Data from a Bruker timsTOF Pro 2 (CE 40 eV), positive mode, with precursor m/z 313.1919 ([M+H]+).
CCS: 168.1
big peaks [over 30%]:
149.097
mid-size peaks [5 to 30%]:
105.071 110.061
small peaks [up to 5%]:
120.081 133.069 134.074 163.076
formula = C19H24N2O2
smiles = c1c(CNC2CCOC2c2cccnc2)cc(C)c(OC)c1C
